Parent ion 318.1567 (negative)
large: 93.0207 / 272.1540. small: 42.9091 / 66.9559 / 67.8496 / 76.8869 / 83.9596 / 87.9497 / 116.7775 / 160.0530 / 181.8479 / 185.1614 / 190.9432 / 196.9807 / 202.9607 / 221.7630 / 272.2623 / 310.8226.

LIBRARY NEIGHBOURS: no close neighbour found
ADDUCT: [M+HCOO]-
CANDIDATE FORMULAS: C14H27NS2 (0.0 ppm), C14H19N5O (-1.7 ppm), C14H24FNOS (+8.2 ppm); 9 CHNOPSFCl formulas within 10 ppm
FORMULA: C14H19N5O
NEUTRAL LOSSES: CH2O2 (formic acid from the adduct) to 272.1540
SMILES: N#Cc1ncn(CC(=O)NC2CC2C2CCCCC2)n1
INSTRUMENT: Bruker timsTOF Pro 2
COLLISION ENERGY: stepped 20/40/60 eV
CCS: 256.4
